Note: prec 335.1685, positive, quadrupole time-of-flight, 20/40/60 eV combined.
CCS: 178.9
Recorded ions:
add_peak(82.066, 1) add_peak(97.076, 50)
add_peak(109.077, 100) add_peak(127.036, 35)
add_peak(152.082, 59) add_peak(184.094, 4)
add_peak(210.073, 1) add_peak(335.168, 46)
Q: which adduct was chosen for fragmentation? [M+H]+
So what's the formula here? C17H20F2N4O
Can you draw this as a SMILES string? Cc1c(CNC(=O)N(Cc2ccc(F)cc2F)C2CC2)cnn1C
